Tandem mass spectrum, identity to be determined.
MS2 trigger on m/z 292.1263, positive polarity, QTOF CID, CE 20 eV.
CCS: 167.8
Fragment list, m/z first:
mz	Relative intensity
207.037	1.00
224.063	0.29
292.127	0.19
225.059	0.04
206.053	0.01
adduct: [M+H]+
formula: C15H15F2N3O
smiles: O=C(NC1CCCC1)c1ccn(-c2ccc(F)cc2F)n1
name: N-cyclopentyl-1-(2,4-difluorophenyl)-1H-pyrazole-3-carboxamide
